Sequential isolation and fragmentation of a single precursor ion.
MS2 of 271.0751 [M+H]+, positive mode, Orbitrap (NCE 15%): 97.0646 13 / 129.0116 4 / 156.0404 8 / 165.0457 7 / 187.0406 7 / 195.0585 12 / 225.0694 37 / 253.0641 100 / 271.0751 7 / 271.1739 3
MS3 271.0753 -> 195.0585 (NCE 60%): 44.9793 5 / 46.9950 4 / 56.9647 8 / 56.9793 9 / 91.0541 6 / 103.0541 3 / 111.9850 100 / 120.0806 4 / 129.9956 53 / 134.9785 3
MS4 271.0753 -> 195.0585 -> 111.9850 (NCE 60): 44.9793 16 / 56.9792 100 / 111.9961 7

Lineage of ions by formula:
C11H15N2O4S+ -(C2H4O3)-> C9H11N2OS+ -(C5H9N)-> C4H2NOS+
1. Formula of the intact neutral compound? C11H14N2O4S
2. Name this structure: 4-{[(1,3-thiazol-4-yl)formamido]methyl}oxane-4-carboxylic acid
3. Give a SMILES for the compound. C(=O)(O)C1(CNC(=O)c2cscn2)CCOCC1
